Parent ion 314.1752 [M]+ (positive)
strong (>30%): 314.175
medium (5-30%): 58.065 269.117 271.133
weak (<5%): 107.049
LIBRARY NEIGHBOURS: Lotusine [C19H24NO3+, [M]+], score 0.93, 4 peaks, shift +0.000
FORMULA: C19H24NO3+
FRAGMENTS: 271.133 C17H19O3+; 269.117 C17H17O3+; 58.065 C3H8N+
NP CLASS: Alkaloids; Tyrosine alkaloids; Isoquinoline alkaloids
SMILES: COc1cc2c(cc1O)C(Cc1ccc(O)cc1)[N+](C)(C)CC2
NAME: Magnocurarine
REPORTED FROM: Lindera megaphylla, Lindera angustifolia
INSTRUMENT: Orbitrap ID-X
COLLISION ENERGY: NCE 20
